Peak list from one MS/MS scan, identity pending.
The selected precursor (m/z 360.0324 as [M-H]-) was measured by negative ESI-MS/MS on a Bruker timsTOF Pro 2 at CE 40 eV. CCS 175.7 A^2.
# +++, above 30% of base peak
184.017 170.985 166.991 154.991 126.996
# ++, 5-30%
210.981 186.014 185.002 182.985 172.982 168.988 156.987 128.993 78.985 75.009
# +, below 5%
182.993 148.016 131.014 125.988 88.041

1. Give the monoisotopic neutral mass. 361.0387
2. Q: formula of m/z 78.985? CH3O2S-
3. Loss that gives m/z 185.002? C6H9NO3S
4. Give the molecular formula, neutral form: C14H16ClNO6S
5. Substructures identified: ester, amide, phenol, benzene ring, aryl chloride
6. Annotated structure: CN(C(=O)COC(=O)c1ccc(Cl)cc1O)C1CCS(=O)(=O)C1
